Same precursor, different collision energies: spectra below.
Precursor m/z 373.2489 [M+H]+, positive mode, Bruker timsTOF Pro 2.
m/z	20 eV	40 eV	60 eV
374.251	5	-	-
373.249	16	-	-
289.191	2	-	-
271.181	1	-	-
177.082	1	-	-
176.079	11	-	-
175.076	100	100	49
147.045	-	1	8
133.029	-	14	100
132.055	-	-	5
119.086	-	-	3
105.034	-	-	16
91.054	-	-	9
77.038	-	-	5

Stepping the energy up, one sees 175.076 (C11H11O2+) lose its lead to 133.029 (C8H5O2+).
Q: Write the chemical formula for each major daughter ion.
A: 175.076 C11H11O2+; 133.029 C8H5O2+; 105.034 C7H5O+
Q: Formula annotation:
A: C22H32N2O3
Q: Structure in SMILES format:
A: CC1CN(C(=O)C(C)(C)C)CC(C)N1C(=O)c1cccc2c1OCC2(C)C
Q: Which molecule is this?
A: 1-[4-(3,3-dimethyl-2,3-dihydro-1-benzofuran-7-carbonyl)-3,5-dimethylpiperazin-1-yl]-2,2-dimethylpropan-1-one
